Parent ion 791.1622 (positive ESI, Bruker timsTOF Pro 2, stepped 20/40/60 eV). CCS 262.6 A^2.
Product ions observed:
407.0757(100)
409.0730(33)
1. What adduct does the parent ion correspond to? [2M+Na]+
2. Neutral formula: C18H16ClF3N2O2
